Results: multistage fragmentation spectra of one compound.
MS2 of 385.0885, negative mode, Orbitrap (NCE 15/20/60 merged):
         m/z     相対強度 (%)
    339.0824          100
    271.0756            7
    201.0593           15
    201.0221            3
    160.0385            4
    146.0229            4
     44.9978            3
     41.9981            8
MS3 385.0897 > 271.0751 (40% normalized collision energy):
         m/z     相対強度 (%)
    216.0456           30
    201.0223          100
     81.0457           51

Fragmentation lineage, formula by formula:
C16H16ClF2N4O3- -(C2H4F2O3)-> C14H12ClN4-
Precursor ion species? [M+HCOO]-
From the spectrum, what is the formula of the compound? C15H15ClF2N4O
Structure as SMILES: Cn1ncc(NC(=O)N2CC(c3ccc(Cl)cc3)C2)c1C(F)F
